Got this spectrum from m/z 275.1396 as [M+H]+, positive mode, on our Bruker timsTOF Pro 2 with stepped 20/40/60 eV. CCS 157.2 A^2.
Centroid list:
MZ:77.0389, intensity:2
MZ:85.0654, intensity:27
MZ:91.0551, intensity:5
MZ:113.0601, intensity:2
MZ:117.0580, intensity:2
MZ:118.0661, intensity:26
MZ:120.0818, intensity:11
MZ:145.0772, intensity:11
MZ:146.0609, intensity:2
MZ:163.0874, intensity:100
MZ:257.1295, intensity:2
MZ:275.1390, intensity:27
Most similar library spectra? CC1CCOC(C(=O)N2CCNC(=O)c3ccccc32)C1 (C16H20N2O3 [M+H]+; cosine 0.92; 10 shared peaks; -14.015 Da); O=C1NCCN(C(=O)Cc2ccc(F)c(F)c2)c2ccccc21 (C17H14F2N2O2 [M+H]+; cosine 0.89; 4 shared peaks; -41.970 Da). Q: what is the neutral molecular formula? C15H18N2O3. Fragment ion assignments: 163.0874 C9H11N2O+; 145.0772 C9H9N2+; 120.0818 C8H10N+; 118.0661 C8H8N+; 85.0654 C5H9O+. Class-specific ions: 77.0389 = phenyl. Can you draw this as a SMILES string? CC1CCOC1C(=O)N1CCNC(=O)c2ccccc21.
